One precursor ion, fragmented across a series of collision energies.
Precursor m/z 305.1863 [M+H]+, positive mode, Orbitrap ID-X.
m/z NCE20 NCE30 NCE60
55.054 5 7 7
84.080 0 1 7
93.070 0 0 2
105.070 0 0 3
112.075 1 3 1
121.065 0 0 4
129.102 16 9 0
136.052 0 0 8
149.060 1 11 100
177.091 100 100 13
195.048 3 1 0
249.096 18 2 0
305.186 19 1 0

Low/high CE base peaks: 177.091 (C11H13O2+) / 149.060 (C9H9O2+).
FORMULA	C17H24N2O3
SMILES	CCC(NC(=O)C1CCCNC1)c1ccc2c(c1)OCCO2
